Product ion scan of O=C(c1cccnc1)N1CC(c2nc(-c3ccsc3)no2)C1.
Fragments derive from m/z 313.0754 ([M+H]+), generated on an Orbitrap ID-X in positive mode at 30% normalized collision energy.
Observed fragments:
313.076 , 0.03
189.066 , 0.03
179.027 , 0.04
135.055 , 1.00
124.039 , 0.24
105.044 , 0.02
96.044 , 0.07
55.018 , 0.11
